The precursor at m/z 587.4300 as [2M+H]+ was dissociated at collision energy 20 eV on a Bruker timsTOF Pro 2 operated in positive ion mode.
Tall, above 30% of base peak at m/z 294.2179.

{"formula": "C16H27N3O2", "fragments": "294.2179 C16H28N3O2+"}
